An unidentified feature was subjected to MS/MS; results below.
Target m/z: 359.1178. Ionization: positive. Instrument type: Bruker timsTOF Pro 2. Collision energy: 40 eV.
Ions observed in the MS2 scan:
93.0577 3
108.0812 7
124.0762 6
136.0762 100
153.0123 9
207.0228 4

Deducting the [M+H]+ adduct from the precursor gives 359.1178 - 1.0073 = 358.1105 Da.
Of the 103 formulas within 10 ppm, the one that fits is C17H18N4O3S (+1.6 ppm, RDBE 11).
Product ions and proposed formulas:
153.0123 C6H5N2OS+, loss of C11H14N2O2
136.0762 C8H10NO+, loss of C9H9N3O2S
124.0762 C7H10NO+, loss of C10H9N3O2S
108.0812 C7H10N+, loss of C10H9N3O3S
Matched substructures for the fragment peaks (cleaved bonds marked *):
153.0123 *n1cnc2sccc2c1=O
136.0762 *Cc1c(C)cc(C)[nH]c1=O
124.0762 *c1c(C)cc(C)[nH]c1=O
It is N-[(4,6-dimethyl-2-oxo-1,2-dihydropyridin-3-yl)methyl]-3-{4-oxo-3H,4H-thieno[2,3-d]pyrimidin-3-yl}propanamide, C17H18N4O3S; SMILES string n1cn(CCC(=O)NCc2c(C)cc(C)[nH]c2=O)c(=O)c2ccsc12.
